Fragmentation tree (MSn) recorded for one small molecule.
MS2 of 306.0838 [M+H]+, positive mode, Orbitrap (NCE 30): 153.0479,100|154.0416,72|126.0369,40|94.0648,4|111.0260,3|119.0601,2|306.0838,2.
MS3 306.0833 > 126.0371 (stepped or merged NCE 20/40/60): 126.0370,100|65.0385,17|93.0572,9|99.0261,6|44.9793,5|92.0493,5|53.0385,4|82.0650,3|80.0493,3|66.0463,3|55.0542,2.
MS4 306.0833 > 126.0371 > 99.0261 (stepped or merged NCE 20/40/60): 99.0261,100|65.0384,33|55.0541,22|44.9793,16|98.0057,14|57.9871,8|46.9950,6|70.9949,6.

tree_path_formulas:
C15H17ClN3S+ -(C9H9ClN2)-> C6H8NS+ -(CHN)-> C5H7S+
FORMULA: C15H16ClN3S
SMILES: CC(=NNc1nc2c(s1)CCCC2)c1ccc(Cl)cc1
